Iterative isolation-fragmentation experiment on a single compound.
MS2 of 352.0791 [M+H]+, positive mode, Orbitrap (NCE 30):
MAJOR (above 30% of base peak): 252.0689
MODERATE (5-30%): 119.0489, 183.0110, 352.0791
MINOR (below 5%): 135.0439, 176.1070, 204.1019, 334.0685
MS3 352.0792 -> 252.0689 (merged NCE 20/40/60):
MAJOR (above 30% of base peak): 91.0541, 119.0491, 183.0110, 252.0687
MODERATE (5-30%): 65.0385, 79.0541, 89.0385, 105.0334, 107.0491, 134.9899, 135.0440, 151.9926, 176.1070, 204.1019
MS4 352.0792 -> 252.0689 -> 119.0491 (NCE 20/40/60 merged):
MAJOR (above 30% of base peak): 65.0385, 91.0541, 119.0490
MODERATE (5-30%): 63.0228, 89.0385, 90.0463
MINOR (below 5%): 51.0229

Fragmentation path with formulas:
C15H18N3O3S2+ -(C3H4N2S)-> C12H14NO3S+ -(C4H7NO2S)-> C8H7O+
Formula	C15H17N3O3S2
Smiles	Cc1ccc(C(=O)Nc2nccs2)cc1S(=O)(=O)N1CCCC1
